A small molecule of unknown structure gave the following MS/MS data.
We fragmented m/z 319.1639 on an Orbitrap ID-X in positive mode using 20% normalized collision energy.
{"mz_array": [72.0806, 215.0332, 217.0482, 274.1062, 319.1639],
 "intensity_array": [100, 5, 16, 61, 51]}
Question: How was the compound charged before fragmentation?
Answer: [M+H]+
Question: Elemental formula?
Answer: C18H23FN2S
Question: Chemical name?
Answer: N~1~-{2-[(2-fluorophenyl)sulfanyl]benzyl}-N~1~,N~2~,N~2~-trimethyl-1,2-ethanediamine
Question: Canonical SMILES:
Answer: CN(C)CCN(C)Cc1ccccc1Sc1ccccc1F
